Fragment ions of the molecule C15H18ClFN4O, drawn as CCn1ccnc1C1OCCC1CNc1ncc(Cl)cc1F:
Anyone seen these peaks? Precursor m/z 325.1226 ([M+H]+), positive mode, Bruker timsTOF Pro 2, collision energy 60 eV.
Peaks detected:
82.053 (23), 106.053 (14), 109.076 (16), 111.995 (16), 119.061 (17), 121.076 (100), 129.986 (40), 135.092 (20), 136.099 (18), 137.107 (28), 149.108 (21), 159.012 (79)
